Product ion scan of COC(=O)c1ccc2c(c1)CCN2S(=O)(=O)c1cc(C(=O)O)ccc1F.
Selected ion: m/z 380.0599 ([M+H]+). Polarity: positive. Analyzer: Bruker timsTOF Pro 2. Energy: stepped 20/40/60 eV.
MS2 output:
89.0392, 3
90.0461, 6 C7H6+
91.0548, 4 C7H7+
95.0300, 3 C6H4F+
116.0500, 4 C8H6N+
117.0572, 31 C8H7N+
118.0417, 2 C8H6O+
118.0658, 8
119.0486, 2 C8H7O+
122.0173, 2 C7H3FO+
144.0447, 13 C9H6NO+
145.0527, 20 C9H7NO+
176.0702, 3 C10H10NO2+
177.0787, 3 C10H11NO2+
348.0340, 100 C16H11FNO5S+
362.0496, 15 C17H13FNO5S+
